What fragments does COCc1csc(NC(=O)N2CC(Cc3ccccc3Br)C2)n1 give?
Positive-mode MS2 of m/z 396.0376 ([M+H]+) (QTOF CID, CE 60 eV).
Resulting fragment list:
+++ > 30 %: 168.9652 | ++ 5–30 %: 90.0473, 115.0551, 129.0704, 130.0782, 138.9963 | + ≤ 5 %: 89.0394
